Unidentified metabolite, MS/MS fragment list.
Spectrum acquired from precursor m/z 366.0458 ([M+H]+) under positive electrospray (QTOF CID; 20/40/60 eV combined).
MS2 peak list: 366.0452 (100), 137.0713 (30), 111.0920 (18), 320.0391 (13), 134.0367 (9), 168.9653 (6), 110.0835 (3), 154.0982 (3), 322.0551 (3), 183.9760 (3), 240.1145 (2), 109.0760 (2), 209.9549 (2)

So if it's [M+H]+, the molecule itself is 366.0458 - 1.0073 = 365.0385 Da.
The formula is C15H16BrN3O3 (+2.8 ppm, RDBE 9).
Observed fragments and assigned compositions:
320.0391 C14H15BrN3O+, loss of formic acid (or H2O + CO) (CH2O2)
168.9653 C7H6Br+, loss of C8H11N3O3
137.0713 C7H9N2O+, loss of C8H8BrNO2
134.0367 C6H4N3O+, loss of C9H13BrO2
111.0920 C6H11N2+, loss of C9H6BrNO3
Q: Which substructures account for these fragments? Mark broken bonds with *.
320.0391 *C(NC(=O)c1c(C)nn(C)c1C)c1ccccc1Br
168.9653 *C(*)c1ccccc1Br
137.0713 *C(=O)c1c(C)nn(C)c1C
111.0920 *c1c(C)nn(C)c1C
Spectrum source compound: Cc1nn(C)c(C)c1C(=O)NC(C(=O)O)c1ccccc1Br, C15H16BrN3O3.
